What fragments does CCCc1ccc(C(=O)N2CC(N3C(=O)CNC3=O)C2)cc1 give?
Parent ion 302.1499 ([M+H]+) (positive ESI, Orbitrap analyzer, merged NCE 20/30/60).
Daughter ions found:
91.0538 (411, C7H7+), 99.0550 (26, C4H7N2O+), 117.0695 (37, C9H9+), 127.0500 (83, C5H7N2O2+), 129.0656 (28, C5H9N2O2+), 137.0957 (49), 147.0802 (999, C10H11O+), 147.0917 (129, C9H11N2+), 157.0606 (447), 224.1262 (26), 302.1498 (485, C16H20N3O3+)
